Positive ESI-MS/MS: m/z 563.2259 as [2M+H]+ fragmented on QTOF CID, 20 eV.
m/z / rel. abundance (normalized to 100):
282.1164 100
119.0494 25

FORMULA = C14H19NO3S
FRAGMENTS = 282.1164 C14H20NO3S+, 119.0494 C8H7O+
SMILES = Cc1ccc(C(=O)N(C)C2(C)CCS(=O)(=O)C2)cc1
